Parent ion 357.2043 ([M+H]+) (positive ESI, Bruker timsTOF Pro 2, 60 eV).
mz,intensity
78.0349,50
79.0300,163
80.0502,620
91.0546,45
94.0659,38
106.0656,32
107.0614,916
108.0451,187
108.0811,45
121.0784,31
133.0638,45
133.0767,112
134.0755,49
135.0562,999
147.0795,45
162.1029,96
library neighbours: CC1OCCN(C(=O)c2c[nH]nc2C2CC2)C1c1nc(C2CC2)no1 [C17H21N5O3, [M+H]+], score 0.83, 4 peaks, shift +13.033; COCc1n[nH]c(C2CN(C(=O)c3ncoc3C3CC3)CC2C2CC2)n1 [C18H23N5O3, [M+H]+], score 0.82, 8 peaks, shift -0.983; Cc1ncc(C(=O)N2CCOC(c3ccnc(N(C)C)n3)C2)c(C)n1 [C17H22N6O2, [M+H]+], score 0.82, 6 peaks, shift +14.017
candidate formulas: C18H24N6O2 (+2.7 ppm), C10H28N8O4S (+4.5 ppm), C22H28O4 (-4.9 ppm); 47 CHNOPSFCl formulas within 10 ppm
formula: C18H24N6O2
smiles: CCc1ncncc1C(=O)N1CC(c2nc(COC)n[nH]2)C(C2CC2)C1
